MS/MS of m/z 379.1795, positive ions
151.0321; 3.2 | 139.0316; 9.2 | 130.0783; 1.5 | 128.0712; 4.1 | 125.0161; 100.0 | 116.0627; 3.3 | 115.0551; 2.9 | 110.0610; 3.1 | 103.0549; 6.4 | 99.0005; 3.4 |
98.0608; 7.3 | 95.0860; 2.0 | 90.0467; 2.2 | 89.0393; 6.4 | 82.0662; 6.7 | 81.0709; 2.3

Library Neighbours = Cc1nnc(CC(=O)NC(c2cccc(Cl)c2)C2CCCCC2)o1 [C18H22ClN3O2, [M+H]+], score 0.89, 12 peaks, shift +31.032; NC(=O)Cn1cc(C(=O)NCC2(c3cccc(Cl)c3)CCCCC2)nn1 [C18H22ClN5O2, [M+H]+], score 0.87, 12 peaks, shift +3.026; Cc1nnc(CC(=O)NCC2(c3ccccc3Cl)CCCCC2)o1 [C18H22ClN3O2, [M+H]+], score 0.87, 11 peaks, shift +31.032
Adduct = [M+H]+
Formula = C20H27ClN2O3
Smiles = O=C(NC(c1cccc(Cl)c1)C1CCCCC1)C1CCC(C(=O)O)NC1
Name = 5-{[(3-chlorophenyl)(cyclohexyl)methyl]carbamoyl}piperidine-2-carboxylic acid
Instrument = Bruker timsTOF Pro 2
Collision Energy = 60 eV
Ccs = 199.5
